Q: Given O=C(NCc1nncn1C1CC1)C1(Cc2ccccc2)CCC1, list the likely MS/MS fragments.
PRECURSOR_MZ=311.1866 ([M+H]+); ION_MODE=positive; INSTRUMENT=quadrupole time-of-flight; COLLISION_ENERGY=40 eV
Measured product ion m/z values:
[91.0545,100];[110.0717,7];[117.0703,3];[122.0719,6];[139.0986,9];[145.1019,9]
Collision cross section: 170.8
